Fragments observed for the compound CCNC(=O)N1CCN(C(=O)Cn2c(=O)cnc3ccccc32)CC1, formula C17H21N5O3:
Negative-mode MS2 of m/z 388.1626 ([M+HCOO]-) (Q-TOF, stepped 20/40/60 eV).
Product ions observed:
major [above 30% of base peak] | 131.0606 [C8H7N2-]	159.0565 [C9H7N2O-]	271.1213 [C14H15N4O2-]	342.1573 [C17H20N5O3-]
moderate [5-30%] | 129.0462 [C8H5N2-]	185.0358 [C10H5N2O2-]	342.1648
CCS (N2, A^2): 263.4
